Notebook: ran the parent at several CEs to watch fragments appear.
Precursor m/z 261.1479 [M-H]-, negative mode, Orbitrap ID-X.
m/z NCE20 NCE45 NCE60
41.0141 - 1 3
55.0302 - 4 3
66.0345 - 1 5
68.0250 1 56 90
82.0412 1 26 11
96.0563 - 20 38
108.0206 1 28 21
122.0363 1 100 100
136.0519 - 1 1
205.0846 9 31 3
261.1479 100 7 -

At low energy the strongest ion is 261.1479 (C12H17N6O-), but at high energy 122.0363 (C5H4N3O-) outgrows it.
{"fragments": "205.0846 C8H9N6O-; 122.0363 C5H4N3O-; 108.0206 C4H2N3O-; 96.0563 C4H6N3-; 82.0412 C3H4N3-; 68.0250 C2H2N3-", "formula": "C12H18N6O", "name": "N-(1-tert-butyl-3-methyl-1H-pyrazol-5-yl)-2-(1H-1,2,4-triazol-1-yl)acetamide", "smiles": "Cc1cc(NC(=O)Cn2cncn2)n(C(C)(C)C)n1"}
